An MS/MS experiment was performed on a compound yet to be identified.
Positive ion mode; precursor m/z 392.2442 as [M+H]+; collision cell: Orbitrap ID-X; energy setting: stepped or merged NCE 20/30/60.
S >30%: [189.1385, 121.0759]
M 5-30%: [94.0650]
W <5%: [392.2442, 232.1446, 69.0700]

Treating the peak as [M+H]+ leaves a neutral of 392.2442 - 1.0073 = 391.2369 Da.
17 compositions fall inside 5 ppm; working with C23H29N5O (-0.7 ppm; RDBE 12).
What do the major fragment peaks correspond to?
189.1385 C12H17N2+, loss of C11H13N3O
121.0759 C7H9N2+, loss of C16H21N3O
94.0650 C6H8N+, loss of C17H22N4O
Structural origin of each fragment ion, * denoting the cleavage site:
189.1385 *C1CCCc2cn(C3CCCC3)nc21
121.0759 *C1CCCc2cn(*)nc21
94.0650 *Nc1ccc(*)cc1
The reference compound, CC(C)(C#N)c1ccc(NC(=O)NC2CCCc3cn(C4CCCC4)nc32)cc1, has the formula C23H29N5O.
